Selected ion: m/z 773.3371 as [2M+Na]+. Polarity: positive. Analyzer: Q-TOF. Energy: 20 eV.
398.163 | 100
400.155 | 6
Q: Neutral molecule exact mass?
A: 375.1729
Q: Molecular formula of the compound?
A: C18H25N5O2S
